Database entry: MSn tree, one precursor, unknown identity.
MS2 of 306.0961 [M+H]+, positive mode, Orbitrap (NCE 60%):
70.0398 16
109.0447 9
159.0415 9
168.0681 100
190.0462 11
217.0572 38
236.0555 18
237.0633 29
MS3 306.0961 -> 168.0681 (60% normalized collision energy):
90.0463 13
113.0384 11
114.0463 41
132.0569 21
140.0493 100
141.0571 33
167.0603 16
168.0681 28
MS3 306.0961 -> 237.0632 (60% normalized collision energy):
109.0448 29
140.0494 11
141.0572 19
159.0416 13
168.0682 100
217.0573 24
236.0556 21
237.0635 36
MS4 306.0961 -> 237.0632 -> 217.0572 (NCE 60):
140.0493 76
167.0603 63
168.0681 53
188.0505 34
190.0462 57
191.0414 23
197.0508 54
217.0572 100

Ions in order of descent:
C14H11F3N5+ -(C2H3N3)-> C12H8F3N2+ -(FH)-> C12H7F2N2+
formula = C14H10F3N5
smiles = FC(F)(F)c1cccc(-n2cccc2C=Nn2cnnc2)c1
